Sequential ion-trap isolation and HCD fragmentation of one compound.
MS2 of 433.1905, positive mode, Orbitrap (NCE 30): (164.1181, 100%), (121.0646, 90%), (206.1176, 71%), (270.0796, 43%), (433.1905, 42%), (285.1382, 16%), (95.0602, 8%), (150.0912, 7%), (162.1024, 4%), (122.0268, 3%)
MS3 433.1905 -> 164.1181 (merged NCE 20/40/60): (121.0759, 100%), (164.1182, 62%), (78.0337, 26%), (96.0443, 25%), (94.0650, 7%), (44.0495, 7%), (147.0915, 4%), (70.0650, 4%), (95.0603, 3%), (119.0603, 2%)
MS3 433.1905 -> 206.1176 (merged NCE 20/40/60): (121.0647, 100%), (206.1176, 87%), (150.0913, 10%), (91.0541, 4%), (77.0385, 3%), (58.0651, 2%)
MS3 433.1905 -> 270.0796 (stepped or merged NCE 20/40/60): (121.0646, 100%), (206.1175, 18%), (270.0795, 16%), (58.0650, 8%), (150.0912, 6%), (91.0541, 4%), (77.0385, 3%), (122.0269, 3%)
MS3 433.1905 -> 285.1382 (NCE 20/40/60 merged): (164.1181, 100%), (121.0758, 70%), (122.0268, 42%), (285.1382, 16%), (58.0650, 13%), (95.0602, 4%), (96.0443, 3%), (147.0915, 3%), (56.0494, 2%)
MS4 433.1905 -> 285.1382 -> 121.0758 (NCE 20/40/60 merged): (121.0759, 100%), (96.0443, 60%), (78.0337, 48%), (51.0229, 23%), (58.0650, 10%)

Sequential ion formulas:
C21H29N4O4S+ -(C12H15NO4S)-> C9H14N3+
C21H29N4O4S+ -(C9H13N3O2S)-> C12H16NO2+
C21H29N4O4S+ -(C9H13N3)-> C12H16NO4S+
C21H29N4O4S+ -(C9H8O2)-> C12H21N4O2S+ -(C5H12N2O2S)-> C7H9N2+
adduct: [M+H]+
formula: C21H28N4O4S
smiles: COc1ccc(CC(=O)NCCCS(=O)(=O)N2CCN(c3ccccn3)CC2)cc1
